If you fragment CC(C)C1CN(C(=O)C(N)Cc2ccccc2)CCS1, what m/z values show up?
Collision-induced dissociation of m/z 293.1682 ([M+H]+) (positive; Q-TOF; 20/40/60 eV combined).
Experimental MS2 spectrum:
77.0387[0.09] 90.0375[0.03] 91.0544[0.05] 93.0701[0.05] 103.0544[0.30] 120.0810[1.00] 146.1002[0.47] 293.1688[0.13]
Ion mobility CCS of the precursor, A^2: 173.3
